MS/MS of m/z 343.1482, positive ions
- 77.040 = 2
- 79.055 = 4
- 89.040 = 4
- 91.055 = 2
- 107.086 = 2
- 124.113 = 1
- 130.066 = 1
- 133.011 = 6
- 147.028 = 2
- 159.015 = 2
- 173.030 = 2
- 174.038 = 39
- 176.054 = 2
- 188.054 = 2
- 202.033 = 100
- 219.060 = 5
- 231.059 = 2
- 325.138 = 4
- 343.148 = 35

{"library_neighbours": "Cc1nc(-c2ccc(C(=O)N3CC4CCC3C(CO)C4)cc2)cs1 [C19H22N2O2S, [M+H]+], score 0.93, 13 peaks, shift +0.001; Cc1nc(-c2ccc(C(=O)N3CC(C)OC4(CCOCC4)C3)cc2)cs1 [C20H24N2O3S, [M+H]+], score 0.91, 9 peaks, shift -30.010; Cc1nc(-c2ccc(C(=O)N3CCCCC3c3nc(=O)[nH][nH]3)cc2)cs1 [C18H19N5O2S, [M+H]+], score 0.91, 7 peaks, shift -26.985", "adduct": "[M+H]+", "formula": "C19H22N2O2S", "precursor_ion": "C19H23N2O2S+", "smiles": "Cc1nc(-c2ccc(C(=O)N3CCC(O)CC34CCC4)cc2)cs1", "name": "5-[4-(2-methyl-1,3-thiazol-4-yl)benzoyl]-5-azaspiro[3.5]nonan-8-ol", "instrument": "Bruker timsTOF Pro 2", "collision_energy": "stepped 20/40/60 eV", "ccs": "186.8"}
